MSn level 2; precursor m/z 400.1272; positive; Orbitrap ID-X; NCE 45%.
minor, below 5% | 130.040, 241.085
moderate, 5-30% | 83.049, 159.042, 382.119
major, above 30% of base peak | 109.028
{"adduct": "[M+H]+", "neutral_mass": "399.1195", "precursor_ion": "C21H17F3N3O2+", "fragments": "159.042 C8H6F3+, 109.028 C6H5O2+, 83.049 C5H7O+", "formula": "C21H16F3N3O2", "rdbe": "14", "groups": "amide; benzene ring; furan; pyrazole; trifluoromethyl", "name": "NP-G2-044", "smiles": "c1cc(C(=O)Nc2nn(Cc3ccc(C(F)(F)F)cc3)c3ccccc23)c(C)o1"}
